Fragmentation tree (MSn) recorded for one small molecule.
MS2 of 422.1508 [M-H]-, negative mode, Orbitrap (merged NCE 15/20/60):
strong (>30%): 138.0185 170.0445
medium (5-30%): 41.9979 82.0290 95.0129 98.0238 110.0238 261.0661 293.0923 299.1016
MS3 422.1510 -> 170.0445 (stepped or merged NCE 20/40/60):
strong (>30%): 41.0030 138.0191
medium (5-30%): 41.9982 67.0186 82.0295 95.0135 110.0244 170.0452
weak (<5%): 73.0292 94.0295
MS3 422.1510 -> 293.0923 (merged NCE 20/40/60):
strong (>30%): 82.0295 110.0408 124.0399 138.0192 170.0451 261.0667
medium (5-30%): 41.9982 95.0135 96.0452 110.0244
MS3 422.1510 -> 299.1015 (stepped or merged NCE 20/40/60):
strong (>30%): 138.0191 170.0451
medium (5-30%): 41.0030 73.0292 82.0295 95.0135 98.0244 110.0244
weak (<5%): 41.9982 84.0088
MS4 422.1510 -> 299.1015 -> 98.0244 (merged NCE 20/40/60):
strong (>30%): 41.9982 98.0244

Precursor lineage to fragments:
C23H21FN3O4- -(C6H8FNO)-> C17H13N2O3-
C23H21FN3O4- -(C7H6FN)-> C16H15N2O4- -(C12H11NO2)-> C4H4NO2-
1. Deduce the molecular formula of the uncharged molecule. C23H22FN3O4
2. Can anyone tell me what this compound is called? EiM08-09419
3. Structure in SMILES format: COC(=O)C(Cc1c[nH]c2ccccc12)NC(=O)C1CC(=O)N(c2ccccc2F)C1
